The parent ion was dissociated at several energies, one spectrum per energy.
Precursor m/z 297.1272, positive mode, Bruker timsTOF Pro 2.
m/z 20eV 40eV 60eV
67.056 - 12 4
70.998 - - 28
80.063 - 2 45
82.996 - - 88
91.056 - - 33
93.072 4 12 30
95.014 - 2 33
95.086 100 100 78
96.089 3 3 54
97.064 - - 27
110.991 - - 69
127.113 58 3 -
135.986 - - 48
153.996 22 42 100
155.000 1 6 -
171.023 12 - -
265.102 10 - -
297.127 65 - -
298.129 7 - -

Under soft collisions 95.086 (C7H11+) leads; under hard collisions 153.996 (C6H4NO2S+) leads.
By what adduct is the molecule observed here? [M+H]+
MS2 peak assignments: 265.102 C13H17N2O2S+; 171.023 C6H7N2O2S+; 153.996 C6H4NO2S+; 135.986 C6H2NOS+; 127.113 C8H15O+; 110.991 C5H3OS+; 97.064 C6H9O+; 95.086 C7H11+
Elemental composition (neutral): C14H20N2O3S
Structure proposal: COC1(C)CC(NC(=O)c2cc(C(N)=O)cs2)C1(C)C
